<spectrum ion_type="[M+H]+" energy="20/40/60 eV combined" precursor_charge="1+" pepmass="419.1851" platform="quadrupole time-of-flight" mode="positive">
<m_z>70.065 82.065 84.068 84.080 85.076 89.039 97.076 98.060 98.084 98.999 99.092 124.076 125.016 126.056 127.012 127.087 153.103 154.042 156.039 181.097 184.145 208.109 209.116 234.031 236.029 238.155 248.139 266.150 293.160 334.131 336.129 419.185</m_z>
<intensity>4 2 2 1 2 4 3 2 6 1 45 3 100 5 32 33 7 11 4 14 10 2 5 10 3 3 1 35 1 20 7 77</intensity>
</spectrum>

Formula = C21H27ClN4O3
Smiles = c1(Cl)ccccc1CN1CC(C(=O)N2CCN(CC(=O)NC3CC3)CC2)CC1=O
Name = 2-(4-{1-[(2-chlorophenyl)methyl]-5-oxopyrrolidine-3-carbonyl}piperazin-1-yl)-N-cyclopropylacetamide
